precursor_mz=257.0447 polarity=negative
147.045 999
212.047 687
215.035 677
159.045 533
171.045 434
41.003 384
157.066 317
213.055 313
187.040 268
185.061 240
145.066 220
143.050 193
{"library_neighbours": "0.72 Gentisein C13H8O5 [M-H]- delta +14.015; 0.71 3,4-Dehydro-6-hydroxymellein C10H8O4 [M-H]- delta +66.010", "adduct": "[M-H]-", "neutral_mass": "258.0528", "formula": "C14H10O5", "fragments": "215.035 C12H7O4-; 213.055 C13H9O3-; 212.047 C13H8O3-", "class": "Coumarins and derivatives", "np_class": "Shikimates and Phenylpropanoids > Coumarins", "smiles": "Oc1cc(O)cc2c1c(=O)oc1cc(O)cc(C)c12", "name": "Alternariol", "main_family": "Pleosporaceae", "instrument": "Orbitrap ID-X", "collision_energy": "NCE 60"}
